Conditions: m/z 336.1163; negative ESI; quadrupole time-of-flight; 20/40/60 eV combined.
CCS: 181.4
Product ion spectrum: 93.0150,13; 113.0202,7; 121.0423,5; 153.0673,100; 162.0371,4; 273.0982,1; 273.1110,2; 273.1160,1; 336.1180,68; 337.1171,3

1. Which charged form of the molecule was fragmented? [M-H]-
2. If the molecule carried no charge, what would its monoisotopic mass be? 337.1238
3. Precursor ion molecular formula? C16H16F2N3O3-
4. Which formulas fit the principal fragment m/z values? 153.0673 C7H9N2O2-; 113.0202 C6H3F2-; 93.0150 C6H2F-
5. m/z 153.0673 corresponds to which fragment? C7H9N2O2-
6. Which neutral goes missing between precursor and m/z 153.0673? C9H7F2NO
7. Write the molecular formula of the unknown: C16H17F2N3O3
8. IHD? 9
9. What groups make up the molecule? amide, methoxy, benzene ring, aryl fluoride
10. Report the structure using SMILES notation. COCCn1nc(C(=O)NC(C)c2cc(F)ccc2F)ccc1=O
11. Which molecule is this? N-[1-(2,5-difluorophenyl)ethyl]-1-(2-methoxyethyl)-6-oxo-1,6-dihydropyridazine-3-carboxamide
